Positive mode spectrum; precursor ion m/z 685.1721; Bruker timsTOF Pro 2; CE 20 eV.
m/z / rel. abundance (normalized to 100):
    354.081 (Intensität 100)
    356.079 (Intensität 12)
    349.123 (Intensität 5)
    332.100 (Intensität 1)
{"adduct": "[2M+Na]+", "formula": "C14H21NO4S2", "precursor_ion": "C28H42N2NaO8S4+", "fragments": "354.081 C14H21NNaO4S2+"}
